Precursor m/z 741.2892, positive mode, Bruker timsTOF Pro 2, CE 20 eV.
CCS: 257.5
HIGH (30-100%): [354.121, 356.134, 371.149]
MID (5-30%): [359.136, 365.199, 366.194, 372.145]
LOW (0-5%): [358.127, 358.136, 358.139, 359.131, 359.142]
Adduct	[2M+H]+
Formula	C17H18F4N4O
Rdbe	9
Smiles	Cn1cc(C2NC(=O)CCC2NCc2ccc(F)c(C(F)(F)F)c2)cn1
